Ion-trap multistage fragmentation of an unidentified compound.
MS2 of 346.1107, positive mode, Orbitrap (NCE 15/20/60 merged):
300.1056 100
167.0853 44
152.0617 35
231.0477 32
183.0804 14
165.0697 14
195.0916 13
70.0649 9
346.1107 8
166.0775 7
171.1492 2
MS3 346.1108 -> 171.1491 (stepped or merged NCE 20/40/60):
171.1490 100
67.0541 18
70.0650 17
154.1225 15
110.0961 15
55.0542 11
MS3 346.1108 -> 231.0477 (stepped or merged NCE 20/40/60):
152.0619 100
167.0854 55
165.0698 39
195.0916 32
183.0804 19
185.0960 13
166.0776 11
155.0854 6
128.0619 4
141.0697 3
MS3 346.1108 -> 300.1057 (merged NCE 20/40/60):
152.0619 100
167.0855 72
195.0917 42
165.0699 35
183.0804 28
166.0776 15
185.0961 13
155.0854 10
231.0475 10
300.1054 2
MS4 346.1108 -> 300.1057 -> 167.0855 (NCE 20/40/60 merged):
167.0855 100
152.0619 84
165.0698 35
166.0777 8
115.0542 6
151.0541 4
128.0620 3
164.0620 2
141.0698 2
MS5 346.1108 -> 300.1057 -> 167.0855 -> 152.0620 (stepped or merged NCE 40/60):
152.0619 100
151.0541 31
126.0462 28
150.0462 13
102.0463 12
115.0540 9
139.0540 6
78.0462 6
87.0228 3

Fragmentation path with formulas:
C18H20NO4S+ -(C5H9NO2)-> C13H11O2S+
C18H20NO4S+ -(CH2O2)-> C17H18NO2S+ -(C4H7NO2S)-> C13H11+ -(CH3)-> C12H8+
{"adduct": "[M+H]+", "formula": "C18H19NO4S", "smiles": "Cc1ccc(-c2ccc(S(=O)(=O)N3CCCC3C(=O)O)cc2)cc1"}
